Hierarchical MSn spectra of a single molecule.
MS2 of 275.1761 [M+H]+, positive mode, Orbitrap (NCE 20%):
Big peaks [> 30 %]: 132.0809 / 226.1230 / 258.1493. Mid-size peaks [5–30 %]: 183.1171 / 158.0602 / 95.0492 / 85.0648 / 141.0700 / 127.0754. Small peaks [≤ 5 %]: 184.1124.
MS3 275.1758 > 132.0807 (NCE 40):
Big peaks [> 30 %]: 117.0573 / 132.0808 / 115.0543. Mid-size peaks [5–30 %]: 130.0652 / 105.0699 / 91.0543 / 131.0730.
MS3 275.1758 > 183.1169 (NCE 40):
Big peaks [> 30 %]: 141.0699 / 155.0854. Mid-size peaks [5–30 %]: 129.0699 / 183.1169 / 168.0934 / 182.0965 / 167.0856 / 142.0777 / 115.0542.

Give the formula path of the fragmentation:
C16H23N2O2+ -(C7H13NO2)-> C9H10N+
Q: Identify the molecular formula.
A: C16H22N2O2
Q: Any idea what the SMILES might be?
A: COC1(CC(=O)NC2Cc3ccccc3C2N)CCC1
